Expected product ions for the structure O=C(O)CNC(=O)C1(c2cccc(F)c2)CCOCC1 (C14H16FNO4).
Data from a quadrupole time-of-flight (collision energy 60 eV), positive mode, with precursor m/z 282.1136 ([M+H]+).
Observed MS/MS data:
- Large (above 30% of base peak): 109.045 [C7H6F+]
- Medium (5-30%): 149.077 [C10H10F+] 146.054 [C10H7F+] 134.053 [C9H7F+] 133.046 [C9H6F+] 121.046 [C8H6F+] 115.055 103.055 [C8H7+] 101.039 83.030
- Small (below 5%): 135.061 [C9H8F+] 129.070 [C10H9+] 128.063 127.055 [C10H7+] 123.061 [C8H8F+] 77.039 [C6H5+]
CCS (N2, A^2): 158.7
